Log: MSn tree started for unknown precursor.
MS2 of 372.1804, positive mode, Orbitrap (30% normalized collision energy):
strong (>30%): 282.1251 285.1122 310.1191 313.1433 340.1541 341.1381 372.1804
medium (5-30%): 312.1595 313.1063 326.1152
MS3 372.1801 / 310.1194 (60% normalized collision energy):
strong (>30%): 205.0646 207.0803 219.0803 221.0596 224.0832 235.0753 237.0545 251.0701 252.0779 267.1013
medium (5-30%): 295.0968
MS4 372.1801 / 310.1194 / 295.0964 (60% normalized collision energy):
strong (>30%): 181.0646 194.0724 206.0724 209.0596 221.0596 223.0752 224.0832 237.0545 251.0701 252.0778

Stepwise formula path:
C21H26NO5+, minus C2H8NO gives C19H18O4+, minus CH3 gives C18H15O4+
1. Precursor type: [M+H]+
2. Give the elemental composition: C21H25NO5
3. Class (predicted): Hydrocarbon derivatives / Tropones
4. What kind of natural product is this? Alkaloids > Tyrosine alkaloids
5. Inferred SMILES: CNC1CCc2cc(OC)c(OC)c(OC)c2-c2ccc(OC)c(=O)cc21
6. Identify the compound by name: Demecolcine
7. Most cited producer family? Colchicaceae
